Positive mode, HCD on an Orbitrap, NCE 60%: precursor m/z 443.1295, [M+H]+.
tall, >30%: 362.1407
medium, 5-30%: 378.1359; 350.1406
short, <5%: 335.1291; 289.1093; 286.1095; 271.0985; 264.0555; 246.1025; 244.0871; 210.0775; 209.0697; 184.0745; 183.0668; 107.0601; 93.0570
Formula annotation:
C23H18N6O2S
SMILES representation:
NS(=O)(=O)c1ccc(Nc2nc(-c3cccc(-c4ccccc4)c3)c3[nH]cnc3n2)cc1
Compound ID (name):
CDK2 inhibitor 73
